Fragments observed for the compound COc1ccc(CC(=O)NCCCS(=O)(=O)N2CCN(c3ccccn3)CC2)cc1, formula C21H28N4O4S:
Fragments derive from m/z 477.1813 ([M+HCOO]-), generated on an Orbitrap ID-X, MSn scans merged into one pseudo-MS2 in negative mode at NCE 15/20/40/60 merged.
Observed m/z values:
44.998 = 100 | 63.962 = 15 | 64.970 = 20 | 162.104 = 3 | 226.065 = 10 | 268.064 = 4 | 431.172 = 10 | 477.183 = 4
